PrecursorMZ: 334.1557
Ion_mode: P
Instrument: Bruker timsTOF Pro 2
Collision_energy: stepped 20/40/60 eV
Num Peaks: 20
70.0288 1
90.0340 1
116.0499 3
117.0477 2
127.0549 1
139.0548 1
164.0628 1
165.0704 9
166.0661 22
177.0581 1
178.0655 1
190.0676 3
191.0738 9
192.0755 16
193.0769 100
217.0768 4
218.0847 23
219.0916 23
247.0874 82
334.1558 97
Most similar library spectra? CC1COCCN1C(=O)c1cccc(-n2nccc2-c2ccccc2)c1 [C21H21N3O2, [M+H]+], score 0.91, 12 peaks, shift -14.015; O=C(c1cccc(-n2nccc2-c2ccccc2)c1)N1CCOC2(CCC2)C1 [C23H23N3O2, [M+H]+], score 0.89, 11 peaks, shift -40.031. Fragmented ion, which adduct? [M+H]+. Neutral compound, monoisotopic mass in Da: 333.1477. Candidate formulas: C13H24F4NO2P (+1.0 ppm), C20H19N3O2 (+2.1 ppm), C11H26F2N3O2PS (+9.9 ppm); 48 CHNOPSFCl formulas within 10 ppm. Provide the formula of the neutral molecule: C20H19N3O2. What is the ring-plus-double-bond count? 13. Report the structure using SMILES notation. c1cc(C(=O)N2CCOCC2)cc(-n2nccc2-c2ccccc2)c1.
